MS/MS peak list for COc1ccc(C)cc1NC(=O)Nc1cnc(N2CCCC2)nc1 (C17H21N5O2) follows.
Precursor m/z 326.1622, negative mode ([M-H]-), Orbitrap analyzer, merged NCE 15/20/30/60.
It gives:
108.044, 9 [C4H4N4-] / 121.053, 100 / 134.059, 10 [C6H6N4-] / 136.076, 70 [C8H10NO-] / 163.098, 83 [C8H11N4-] / 326.163, 23
